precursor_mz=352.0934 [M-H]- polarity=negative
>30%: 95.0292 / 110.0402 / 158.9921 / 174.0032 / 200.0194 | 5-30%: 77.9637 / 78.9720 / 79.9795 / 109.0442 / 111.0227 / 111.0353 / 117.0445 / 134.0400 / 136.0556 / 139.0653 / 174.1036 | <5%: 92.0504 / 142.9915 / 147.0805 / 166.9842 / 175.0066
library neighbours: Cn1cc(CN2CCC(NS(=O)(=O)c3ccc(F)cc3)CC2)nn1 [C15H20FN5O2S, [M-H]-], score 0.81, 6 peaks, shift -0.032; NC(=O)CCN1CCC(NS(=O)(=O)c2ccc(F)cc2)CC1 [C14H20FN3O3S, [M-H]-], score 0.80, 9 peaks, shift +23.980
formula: C16H17F2N3O2S
fragments: 200.0194 C8H7FNO2S-, 174.0032 C6H5FNO2S-, 158.9921 C6H4FO2S-
smiles: O=S(=O)(NC1CCN(c2ncccc2F)CC1)c1ccc(F)cc1
instrument: Bruker timsTOF Pro 2
collision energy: 60 eV
ccs: 181.1
